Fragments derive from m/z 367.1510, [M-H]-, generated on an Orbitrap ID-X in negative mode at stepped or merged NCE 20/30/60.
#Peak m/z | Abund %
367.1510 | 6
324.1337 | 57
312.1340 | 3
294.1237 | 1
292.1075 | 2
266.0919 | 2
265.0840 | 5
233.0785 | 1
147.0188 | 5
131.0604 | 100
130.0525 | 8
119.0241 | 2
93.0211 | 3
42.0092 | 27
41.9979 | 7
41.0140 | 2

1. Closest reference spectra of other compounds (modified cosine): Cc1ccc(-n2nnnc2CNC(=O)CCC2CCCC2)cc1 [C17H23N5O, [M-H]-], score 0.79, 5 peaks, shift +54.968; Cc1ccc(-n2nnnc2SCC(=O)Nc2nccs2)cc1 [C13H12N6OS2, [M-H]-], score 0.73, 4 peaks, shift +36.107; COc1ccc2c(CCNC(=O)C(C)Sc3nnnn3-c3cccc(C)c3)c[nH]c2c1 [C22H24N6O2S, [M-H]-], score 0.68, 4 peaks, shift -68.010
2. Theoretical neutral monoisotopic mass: 368.1597
3. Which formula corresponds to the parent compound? C18H20N6O3
4. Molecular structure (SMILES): COCCOc1cc(C(=O)NCc2nnnn2-c2ccc(C)cc2)ccn1
